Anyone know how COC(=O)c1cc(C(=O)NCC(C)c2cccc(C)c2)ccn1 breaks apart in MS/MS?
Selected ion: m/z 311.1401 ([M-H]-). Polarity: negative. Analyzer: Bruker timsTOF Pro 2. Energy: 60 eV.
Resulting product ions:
Big peaks (>30%)	77.0270 [C5H3N-]
Mid-size peaks (5-30%)	121.0171 [C6H3NO2-] 136.0414 [C7H6NO2-]
CCS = 184.9
